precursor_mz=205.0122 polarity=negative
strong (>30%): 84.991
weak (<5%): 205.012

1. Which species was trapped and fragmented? [M-H]-
2. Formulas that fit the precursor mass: C8H5F3O3 (+1.9 ppm), C5H10Cl2F2N2 (+2.7 ppm), C6H2N6O3 (+3.1 ppm); 6 CHNOPSFCl formulas within 5 ppm
3. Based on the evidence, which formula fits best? C8H5F3O3
4. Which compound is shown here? 2-(Trifluoromethoxy)benzoic acid
5. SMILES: O=C(O)c1ccccc1OC(F)(F)F
6. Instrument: Orbitrap ID-X
7. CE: NCE 15%
